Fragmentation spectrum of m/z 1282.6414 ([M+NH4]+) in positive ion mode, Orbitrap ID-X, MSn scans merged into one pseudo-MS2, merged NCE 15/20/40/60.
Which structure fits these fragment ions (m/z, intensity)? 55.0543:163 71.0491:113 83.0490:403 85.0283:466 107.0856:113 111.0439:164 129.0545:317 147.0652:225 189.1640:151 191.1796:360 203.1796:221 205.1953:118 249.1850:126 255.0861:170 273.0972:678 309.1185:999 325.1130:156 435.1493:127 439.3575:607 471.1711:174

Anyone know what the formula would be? C60H96O28
Write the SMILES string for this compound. CC1OC(OC2C(CO)OC(OCC3OC(OC(=O)C45CCC(C)(C)CC4C4=CCC6C7(C)CCC(OC8OC(C(=O)O)C(O)C(OC9OC(CO)C(O)C(O)C9O)C8O)C(C)(C)C7CCC6(C)C4(C)CC5)C(O)C(O)C3O)C(O)C2O)C(O)C(O)C1O
